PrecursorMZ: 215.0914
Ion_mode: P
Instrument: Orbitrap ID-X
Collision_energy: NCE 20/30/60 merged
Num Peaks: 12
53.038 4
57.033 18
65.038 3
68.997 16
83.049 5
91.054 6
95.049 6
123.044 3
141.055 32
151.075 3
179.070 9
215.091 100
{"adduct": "[M+H]+", "formula": "C10H14O5", "smiles": "CCC(O)c1oc(=O)cc(OC)c1CO", "name": "(-)-annularin C", "reported_from": "Annulusmagnus triseptatus"}
